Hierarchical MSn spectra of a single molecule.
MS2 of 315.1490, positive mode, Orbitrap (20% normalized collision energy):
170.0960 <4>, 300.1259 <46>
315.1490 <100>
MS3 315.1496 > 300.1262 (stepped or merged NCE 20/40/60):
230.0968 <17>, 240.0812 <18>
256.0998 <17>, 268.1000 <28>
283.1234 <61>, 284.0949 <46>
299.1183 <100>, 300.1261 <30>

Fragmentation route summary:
C21H19N2O+ -(CH3)-> C20H16N2O+
Question: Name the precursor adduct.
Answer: [M+H]+
Question: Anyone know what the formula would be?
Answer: C21H18N2O
Question: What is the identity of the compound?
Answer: MAZ51
Question: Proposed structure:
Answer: c1ccc2c(N(C)C)ccc(C=C3C(=O)Nc4ccccc43)c2c1
